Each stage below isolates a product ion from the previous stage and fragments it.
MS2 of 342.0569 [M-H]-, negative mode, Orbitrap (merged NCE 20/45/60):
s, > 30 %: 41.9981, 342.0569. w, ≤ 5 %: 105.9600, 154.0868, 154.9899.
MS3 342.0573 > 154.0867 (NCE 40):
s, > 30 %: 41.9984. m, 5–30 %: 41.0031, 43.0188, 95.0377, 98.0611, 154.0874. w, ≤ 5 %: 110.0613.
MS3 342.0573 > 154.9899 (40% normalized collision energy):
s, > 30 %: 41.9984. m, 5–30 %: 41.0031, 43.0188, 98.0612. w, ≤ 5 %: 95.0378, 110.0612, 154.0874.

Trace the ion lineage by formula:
C15H17ClNO4S- -(C7H5ClO2S)-> C8H12NO2-
What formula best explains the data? C15H18ClNO4S. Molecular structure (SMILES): CC1(C(=O)NS(=O)(=O)Cc2cccc(Cl)c2)CC2CCC1O2.
